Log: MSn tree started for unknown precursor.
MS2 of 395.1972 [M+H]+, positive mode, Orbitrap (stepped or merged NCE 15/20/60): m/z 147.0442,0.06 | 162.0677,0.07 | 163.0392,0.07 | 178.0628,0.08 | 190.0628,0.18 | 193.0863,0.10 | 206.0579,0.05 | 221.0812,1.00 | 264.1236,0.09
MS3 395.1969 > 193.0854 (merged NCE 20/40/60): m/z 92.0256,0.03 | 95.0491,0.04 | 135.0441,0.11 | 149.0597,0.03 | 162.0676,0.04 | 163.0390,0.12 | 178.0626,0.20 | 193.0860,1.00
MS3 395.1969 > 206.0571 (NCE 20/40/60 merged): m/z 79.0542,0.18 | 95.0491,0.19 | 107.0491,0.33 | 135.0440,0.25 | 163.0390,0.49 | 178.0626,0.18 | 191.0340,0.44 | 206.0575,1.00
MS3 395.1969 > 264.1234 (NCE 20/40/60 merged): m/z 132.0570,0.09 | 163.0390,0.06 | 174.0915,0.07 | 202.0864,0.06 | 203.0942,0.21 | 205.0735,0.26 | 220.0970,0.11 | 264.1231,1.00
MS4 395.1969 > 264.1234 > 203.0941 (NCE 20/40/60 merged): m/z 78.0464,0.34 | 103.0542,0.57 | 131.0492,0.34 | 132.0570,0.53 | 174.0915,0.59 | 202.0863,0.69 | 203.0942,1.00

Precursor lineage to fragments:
C23H27N2O4+ -(C12H14N2O)-> C11H13O3+
C23H27N2O4+ -(C12H17N2)-> C11H10O4+
C23H27N2O4+ -(C9H9N)-> C14H18NO4+ -(C2H5O2)-> C12H13NO2+
Q: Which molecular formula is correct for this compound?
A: C23H26N2O4
Q: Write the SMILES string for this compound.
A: COc1cc(C=CC(=O)NCCn2c(C)cc3ccccc32)cc(OC)c1OC
Q: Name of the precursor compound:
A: TG4-155
